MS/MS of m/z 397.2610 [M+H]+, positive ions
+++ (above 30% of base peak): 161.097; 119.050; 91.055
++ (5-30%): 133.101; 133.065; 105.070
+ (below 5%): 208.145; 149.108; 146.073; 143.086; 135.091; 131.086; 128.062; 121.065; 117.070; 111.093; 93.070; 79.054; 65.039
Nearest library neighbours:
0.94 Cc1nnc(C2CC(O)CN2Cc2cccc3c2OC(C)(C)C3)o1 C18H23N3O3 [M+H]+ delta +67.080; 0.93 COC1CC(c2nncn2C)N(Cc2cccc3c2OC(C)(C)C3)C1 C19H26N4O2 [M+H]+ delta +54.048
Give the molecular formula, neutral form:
C23H32N4O2
What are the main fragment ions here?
161.097 C11H13O+, 133.101 C10H13+, 119.050 C8H7O+, 105.070 C8H9+, 91.055 C7H7+
RDBE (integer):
10
Best-matching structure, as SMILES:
c1(CNCC2CC(=O)N(C)C2c2c(C)nn(C)c2C)cccc2c1OC(C)(C)C2
Which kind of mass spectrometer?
Bruker timsTOF Pro 2
Collision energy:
60 eV
CCS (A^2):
197.1
